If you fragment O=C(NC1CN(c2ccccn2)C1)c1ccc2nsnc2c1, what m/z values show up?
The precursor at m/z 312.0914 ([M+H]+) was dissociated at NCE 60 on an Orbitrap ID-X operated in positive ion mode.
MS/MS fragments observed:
strong (above 30% of base peak): 96.044, 107.060, 133.076, 162.996
medium (5-30%): 132.068, 134.060, 135.001, 162.012
